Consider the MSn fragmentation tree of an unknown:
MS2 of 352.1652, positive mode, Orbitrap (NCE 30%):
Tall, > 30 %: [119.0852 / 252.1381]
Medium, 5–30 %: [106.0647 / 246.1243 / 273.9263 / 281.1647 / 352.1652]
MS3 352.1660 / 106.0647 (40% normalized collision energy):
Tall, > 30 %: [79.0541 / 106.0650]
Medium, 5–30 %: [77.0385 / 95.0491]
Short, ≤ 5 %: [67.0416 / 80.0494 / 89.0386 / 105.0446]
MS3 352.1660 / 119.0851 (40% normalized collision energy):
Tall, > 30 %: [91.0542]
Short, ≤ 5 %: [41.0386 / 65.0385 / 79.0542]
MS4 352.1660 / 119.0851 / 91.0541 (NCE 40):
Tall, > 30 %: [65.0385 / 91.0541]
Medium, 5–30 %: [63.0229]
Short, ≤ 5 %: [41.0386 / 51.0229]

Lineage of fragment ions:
C20H22N3O3+, minus C13H14N2O3 gives C7H8N+
C20H22N3O3+, minus C11H11N3O3 gives C9H11+, minus C2H4 gives C7H7+
{"adduct": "[M+H]+", "formula": "C20H21N3O3", "smiles": "CC(C)(C(=O)Nc1ccc(CC2NC(=O)NC2=O)cc1)c1ccccc1"}
